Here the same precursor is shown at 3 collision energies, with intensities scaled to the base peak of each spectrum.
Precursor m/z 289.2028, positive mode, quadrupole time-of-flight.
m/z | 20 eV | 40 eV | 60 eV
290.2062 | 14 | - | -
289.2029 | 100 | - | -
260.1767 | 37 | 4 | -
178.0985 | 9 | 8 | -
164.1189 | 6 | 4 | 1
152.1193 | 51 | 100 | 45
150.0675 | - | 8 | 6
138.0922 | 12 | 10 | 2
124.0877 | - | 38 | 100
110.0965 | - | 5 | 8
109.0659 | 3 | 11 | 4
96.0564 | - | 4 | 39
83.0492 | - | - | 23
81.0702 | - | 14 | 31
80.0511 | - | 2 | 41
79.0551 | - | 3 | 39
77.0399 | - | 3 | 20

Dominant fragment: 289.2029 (C16H25N4O+) at low energy, 124.0877 (C6H10N3+) at high energy.
ADDUCT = [M+H]+
FORMULA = C16H24N4O
SMILES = CCn1nc(NC(=O)C2CC23CCNCC3)cc1C1CC1
